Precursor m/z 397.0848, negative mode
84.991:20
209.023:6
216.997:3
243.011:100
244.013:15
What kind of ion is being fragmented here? [M-H]-. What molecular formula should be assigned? C18H17F3N2O3S. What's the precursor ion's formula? C18H16F3N2O3S-. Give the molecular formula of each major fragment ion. 243.011 C11H6F3OS-; 84.991 CF3O-. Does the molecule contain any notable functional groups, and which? amide, lactam, benzene ring, thiophene, trifluoromethyl. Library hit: N-[(2-methyl-5-oxopyrrolidin-2-yl)methyl]-5-[4-(trifluoromethoxy)phenyl]thiophene-2-carboxamide. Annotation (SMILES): CC1(CNC(=O)c2ccc(-c3ccc(OC(F)(F)F)cc3)s2)CCC(=O)N1. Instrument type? Bruker timsTOF Pro 2. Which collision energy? 60 eV. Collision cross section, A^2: 197.9.
